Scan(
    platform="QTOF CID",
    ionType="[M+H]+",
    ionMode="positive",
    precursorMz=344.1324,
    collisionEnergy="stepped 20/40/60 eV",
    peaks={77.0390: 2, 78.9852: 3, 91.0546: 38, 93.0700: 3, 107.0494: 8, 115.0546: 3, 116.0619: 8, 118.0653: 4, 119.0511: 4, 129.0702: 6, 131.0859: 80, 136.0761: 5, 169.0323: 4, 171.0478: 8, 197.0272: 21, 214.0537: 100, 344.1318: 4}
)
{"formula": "C19H21NO3S", "smiles": "Cc1ccc(S(C)(=O)=O)cc1C(=O)NC1(C)Cc2ccccc2C1"}
